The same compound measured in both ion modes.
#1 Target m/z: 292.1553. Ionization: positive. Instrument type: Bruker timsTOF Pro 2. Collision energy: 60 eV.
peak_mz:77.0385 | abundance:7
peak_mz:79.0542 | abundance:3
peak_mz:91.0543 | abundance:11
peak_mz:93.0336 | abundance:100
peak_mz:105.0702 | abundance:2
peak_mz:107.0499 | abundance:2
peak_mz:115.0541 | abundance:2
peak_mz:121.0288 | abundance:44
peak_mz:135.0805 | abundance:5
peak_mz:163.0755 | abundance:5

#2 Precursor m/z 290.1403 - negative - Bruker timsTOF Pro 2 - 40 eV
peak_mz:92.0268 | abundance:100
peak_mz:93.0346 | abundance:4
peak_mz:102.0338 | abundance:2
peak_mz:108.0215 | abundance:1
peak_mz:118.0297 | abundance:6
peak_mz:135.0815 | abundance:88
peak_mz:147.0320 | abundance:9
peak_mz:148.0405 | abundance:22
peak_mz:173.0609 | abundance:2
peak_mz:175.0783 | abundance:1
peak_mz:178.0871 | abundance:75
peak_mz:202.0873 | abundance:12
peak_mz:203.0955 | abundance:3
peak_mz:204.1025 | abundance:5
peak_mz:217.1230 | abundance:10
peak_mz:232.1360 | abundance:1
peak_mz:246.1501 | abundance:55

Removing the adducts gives 291.1480 from 292.1553 as [M+H]+; 291.1476 from 290.1403 as [M-H]-.
{"formula": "C16H21NO4", "fragments": "from the [M+H]+ precursor, 163.0755 C10H11O2+; 121.0288 C7H5O2+; 93.0336 C6H5O+; 91.0543 C7H7+; 77.0385 C6H5+", "smiles": "OC(=O)C1(C)CCN(C(=O)c2cccc(OCCC)c2)C1"}
